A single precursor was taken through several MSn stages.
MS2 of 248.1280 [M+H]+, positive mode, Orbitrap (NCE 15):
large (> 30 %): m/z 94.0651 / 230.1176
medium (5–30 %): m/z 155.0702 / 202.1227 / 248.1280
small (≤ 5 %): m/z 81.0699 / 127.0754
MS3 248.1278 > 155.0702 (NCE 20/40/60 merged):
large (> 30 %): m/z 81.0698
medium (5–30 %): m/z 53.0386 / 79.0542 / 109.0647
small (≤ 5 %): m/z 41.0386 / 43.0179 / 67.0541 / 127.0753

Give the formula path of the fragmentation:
C14H18NO3+ -(C6H7N)-> C8H11O3+
1. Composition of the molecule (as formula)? C14H17NO3
2. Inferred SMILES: c1(NC(=O)C2CCCCC2C(=O)O)ccccc1
